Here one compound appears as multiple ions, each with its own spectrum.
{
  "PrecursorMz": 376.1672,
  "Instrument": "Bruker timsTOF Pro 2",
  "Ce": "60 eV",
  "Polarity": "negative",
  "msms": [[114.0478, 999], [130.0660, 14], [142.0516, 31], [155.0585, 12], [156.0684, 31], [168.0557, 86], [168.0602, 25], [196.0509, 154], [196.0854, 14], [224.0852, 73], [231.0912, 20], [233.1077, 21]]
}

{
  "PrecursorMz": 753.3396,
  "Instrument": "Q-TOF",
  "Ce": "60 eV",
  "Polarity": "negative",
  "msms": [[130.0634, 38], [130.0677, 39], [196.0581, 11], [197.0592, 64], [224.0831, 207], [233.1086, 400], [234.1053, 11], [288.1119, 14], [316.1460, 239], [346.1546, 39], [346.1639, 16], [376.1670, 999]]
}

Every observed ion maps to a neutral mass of 377.1745 from 376.1672 as [M-H]-; 377.1734 from 753.3396 as [2M-H]-.
1. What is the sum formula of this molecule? C22H23N3O3
2. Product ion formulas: from the [2M-H]- precursor, 376.1670 C22H22N3O3-; 346.1546 C21H20N3O2-; 316.1460 C20H18N3O-; 233.1086 C16H13N2-; 224.0831 C13H10N3O-
3. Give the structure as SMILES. O=C(O)C1(CNCc2cn(Cc3ccccc3)nc2-c2ccccc2)COC1
4. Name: 3-({[(1-benzyl-3-phenyl-1H-pyrazol-4-yl)methyl]amino}methyl)oxetane-3-carboxylic acid
